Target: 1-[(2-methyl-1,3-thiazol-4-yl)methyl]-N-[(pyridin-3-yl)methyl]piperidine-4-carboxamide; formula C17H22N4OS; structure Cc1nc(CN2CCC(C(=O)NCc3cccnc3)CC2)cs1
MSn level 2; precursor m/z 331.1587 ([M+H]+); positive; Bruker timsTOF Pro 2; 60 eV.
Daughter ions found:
70.995 [100] 82.065 [8][C5H8N+] 92.050 [11][C6H6N+] 96.081 [3][C6H10N+] 112.022 [92][C5H6NS+]
CCS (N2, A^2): 178.5
